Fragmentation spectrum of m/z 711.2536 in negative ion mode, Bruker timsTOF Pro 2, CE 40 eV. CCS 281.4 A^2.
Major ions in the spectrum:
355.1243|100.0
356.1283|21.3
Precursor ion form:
[2M-H]-
State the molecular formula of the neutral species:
C18H20N4O2S
Proposed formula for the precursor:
C36H39N8O4S2-
